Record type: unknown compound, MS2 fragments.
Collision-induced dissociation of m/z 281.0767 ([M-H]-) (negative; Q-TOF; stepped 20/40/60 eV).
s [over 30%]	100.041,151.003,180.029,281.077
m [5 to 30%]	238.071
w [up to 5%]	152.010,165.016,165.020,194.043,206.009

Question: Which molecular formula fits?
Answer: C13H15FN2O2S
Question: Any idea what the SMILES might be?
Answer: CC(O)CNC(=O)NCc1cc2cc(F)ccc2s1
